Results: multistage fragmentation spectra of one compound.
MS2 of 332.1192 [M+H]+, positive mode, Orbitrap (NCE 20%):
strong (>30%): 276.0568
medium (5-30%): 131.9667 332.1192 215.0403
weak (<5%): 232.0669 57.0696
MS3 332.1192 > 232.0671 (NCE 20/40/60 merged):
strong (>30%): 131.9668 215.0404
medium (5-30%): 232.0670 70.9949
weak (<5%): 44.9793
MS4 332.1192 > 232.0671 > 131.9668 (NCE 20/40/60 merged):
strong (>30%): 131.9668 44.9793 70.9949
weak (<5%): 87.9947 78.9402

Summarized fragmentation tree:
C14H23ClN3O2S+ -(C5H8O2)-> C9H15ClN3S+ -(C5H12N2)-> C4H3ClNS+
Formula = C14H22ClN3O2S
Smiles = CC(C)(C)OC(=O)NC1CCN(Cc2cnc(Cl)s2)CC1
